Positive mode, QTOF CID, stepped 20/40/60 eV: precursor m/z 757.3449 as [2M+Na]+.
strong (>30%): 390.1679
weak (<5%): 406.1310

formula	C22H25NO4
